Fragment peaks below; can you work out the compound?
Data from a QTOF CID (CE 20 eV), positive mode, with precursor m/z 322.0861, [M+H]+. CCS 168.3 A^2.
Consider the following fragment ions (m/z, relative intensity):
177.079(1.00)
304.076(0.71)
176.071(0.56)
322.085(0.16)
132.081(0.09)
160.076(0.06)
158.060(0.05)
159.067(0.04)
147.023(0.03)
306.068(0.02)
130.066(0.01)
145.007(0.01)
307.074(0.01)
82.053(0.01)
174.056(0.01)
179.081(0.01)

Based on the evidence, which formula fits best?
C14H15N3O4S
Substructure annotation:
carboxylic acid; aniline nitrogen; sulfonamide; benzene ring; pyrazole
Output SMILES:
Cn1cc(S(=O)(=O)N2CCCc3c(C(=O)O)cccc32)cn1
